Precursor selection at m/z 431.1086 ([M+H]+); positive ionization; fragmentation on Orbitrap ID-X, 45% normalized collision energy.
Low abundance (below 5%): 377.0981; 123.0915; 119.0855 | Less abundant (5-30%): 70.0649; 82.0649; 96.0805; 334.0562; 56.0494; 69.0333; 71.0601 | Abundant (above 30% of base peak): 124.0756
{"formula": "C21H17ClF2N4O2", "smiles": "c12ncnc(N3CCN(C(=O)C=C)CC3)c1cc(Cl)c(-c1c(O)cccc1F)c2F"}
